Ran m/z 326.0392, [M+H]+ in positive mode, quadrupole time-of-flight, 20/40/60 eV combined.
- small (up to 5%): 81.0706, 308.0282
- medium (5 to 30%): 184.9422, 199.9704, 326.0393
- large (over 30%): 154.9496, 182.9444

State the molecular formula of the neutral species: C14H16BrNO3
Report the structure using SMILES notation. O=C(NC1CCC(C(=O)O)CC1)c1ccccc1Br
